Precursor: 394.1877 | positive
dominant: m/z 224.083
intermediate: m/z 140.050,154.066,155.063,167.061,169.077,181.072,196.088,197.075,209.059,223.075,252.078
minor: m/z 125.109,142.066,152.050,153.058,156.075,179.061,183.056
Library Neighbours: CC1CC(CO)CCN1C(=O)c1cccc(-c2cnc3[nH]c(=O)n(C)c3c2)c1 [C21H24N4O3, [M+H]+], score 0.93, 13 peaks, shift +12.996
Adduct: [M+H]+
Neutral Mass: 393.1801
Candidate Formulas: C21H23N5O3 (+0.8 ppm), C15H28ClN5O5 (+6.4 ppm), C18H33ClNO4P (-8.0 ppm), C16H21F2N9O (-8.4 ppm); 81 CHNOPSFCl formulas within 10 ppm
Formula: C21H23N5O3
Smiles: Cn1c(=O)[nH]c2ncc(-c3cccc(C(=O)N4CCCC(CC(N)=O)C4)c3)cc21
Instrument: Bruker timsTOF Pro 2
Collision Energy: 60 eV
Ccs: 205.5
